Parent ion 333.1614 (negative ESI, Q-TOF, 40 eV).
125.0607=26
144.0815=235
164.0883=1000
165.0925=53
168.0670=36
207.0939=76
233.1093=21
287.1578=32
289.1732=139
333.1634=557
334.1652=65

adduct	[M-H]-
candidate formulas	C15H27ClF4O (+0.1 ppm), C18H23FN2O3 (-1.8 ppm), C16H23ClN6 (+4.2 ppm); 39 CHNOPSFCl formulas within 10 ppm
formula	C18H23FN2O3
precursor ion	C18H22FN2O3-
fragments	289.1732 C17H22FN2O-, 287.1578 C17H20FN2O-, 207.0939 C11H12FN2O-, 168.0670 C8H10NO3-, 164.0883 C10H11FN-, 144.0815 C10H10N-
neutral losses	CO2 (carbon dioxide) to 289.1732; CH2O2 (formic acid (or H2O + CO)) to 287.1578
smiles	O=C(NC1CCC(C(=O)O)CC1)c1ccc(N2CCCC2)c(F)c1
